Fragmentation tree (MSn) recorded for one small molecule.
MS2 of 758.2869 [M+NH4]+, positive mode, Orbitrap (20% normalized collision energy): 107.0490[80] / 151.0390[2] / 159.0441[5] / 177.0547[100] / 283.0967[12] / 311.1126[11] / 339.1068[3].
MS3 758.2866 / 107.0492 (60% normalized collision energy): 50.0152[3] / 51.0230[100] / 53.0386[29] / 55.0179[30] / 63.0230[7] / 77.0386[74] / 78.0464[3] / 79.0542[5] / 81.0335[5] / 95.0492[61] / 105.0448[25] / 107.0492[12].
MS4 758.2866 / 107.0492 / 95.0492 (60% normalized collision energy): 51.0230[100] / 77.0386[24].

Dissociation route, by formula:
C34H48NO18+, minus C27H41NO17 gives C7H7O+, minus C gives C6H7O+
{"formula": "C34H44O18", "smiles": "COc1cc(C=CC(=O)OC(C)(C)C(OC2OC(CO)C(O)C(O)C2O)C(=O)OCc2ccc(OC3OC(CO)C(O)C(O)C3O)cc2)ccc1O"}
